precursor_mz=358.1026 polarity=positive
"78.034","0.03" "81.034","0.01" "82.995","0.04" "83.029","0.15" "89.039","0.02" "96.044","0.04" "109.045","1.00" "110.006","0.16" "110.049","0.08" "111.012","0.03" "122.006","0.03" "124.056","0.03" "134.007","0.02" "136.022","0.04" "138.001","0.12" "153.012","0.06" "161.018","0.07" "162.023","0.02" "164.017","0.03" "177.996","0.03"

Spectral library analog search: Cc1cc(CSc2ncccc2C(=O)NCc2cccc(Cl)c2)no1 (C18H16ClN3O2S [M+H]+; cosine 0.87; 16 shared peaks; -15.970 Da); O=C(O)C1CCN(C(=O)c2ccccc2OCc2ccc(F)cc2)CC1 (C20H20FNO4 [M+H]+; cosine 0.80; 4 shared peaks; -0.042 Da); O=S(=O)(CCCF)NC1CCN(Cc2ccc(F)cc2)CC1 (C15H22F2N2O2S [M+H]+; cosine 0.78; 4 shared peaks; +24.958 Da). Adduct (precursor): [M+H]+. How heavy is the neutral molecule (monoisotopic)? 357.0947. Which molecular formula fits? C18H16FN3O2S. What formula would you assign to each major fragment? 153.012 C6H5N2OS+; 138.001 C6H4NOS+; 110.006 C5H4NS+; 109.045 C7H6F+; 96.044 C5H6NO+. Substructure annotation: amide, thioether, benzene ring, pyridine, aryl fluoride. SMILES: Cc1cc(CSc2ncccc2C(=O)NCc2ccc(F)cc2)no1. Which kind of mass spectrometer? Bruker timsTOF Pro 2. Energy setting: 60 eV. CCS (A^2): 186.2.
